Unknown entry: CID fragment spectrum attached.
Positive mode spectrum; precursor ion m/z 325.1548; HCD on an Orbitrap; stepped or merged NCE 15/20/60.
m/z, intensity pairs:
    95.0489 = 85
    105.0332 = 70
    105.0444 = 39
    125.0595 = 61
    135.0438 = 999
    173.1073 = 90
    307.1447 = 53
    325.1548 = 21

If [M+H]+ is correct, the neutral compound is 325.1548 - 1.0073 = 324.1475 Da.
Mass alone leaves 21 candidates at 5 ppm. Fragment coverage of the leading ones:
C19H20N2O3 +0.4 ppm, 100%
C16H21FN2O4 -3.1 ppm, 100%
C13H21N6O2P +3.6 ppm, 96%
Fragment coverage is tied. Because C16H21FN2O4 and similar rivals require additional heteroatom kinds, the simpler C19H20N2O3 is chosen (+0.4 ppm; RDBE 11).
Peak-by-peak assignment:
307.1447 C19H19N2O2+, loss of water (H2O)
173.1073 C11H13N2+, loss of C8H8O3
135.0438 C8H7O2+, loss of C11H14N2O; methylenedioxybenzyl or methoxybenzoyl
105.0332 C7H5O+, loss of C12H16N2O2; benzoyl
95.0489 C6H7O+, loss of C13H14N2O2
It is 3-ethyl-1-(4-methoxybenzoyl)-5-phenyl-4,5-dihydro-1H-pyrazol-5-ol, C19H20N2O3; SMILES string CCC1=NN(C(=O)c2ccc(OC)cc2)C(O)(c2ccccc2)C1.
